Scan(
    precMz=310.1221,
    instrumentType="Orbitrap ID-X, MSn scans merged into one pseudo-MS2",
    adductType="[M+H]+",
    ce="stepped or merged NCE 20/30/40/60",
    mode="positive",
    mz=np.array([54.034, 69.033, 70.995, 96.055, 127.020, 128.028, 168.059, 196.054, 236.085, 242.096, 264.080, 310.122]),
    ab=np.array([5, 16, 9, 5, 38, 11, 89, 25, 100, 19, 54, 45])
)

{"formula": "C14H19N3O3S", "fragments": "264.080 C12H14N3O2S+, 236.085 C11H14N3OS+, 168.059 C7H10N3S+", "rdbe": "7", "smiles": "CCOC(=O)C(CC)Sc1ccc(NC(=O)C2CC2)nn1"}
